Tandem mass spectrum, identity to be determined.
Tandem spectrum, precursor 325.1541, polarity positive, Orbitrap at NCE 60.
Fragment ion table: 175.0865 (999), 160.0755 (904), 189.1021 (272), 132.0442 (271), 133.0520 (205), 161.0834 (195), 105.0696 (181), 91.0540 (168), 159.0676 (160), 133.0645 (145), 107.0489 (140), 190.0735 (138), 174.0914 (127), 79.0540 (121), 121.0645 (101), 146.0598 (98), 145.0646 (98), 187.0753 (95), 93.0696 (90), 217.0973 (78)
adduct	[M+H]+
neutral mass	324.1474
precursor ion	C19H21N2O3+
fragments	189.1021 C11H13N2O+; 175.0865 C10H11N2O+; 160.0755 C10H10NO+
formula	C19H20N2O3
rdbe	11
groups	amide, benzene ring
smiles	C(Oc1ccc(C)cc1)C(=O)NN=C1CCOc2c(C)cccc21
